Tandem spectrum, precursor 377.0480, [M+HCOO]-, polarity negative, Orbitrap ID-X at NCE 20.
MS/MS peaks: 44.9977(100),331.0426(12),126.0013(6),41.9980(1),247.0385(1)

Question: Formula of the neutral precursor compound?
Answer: C15H13ClN4OS
Question: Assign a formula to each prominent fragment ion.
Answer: 331.0426 C15H12ClN4OS-; 126.0013 C5H4NOS-
Question: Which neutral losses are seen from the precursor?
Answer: CH2O2 (formic acid from the adduct) to 331.0426
Question: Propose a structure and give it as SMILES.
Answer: O=C(NCc1cn(Cc2ccccc2Cl)nn1)c1cccs1
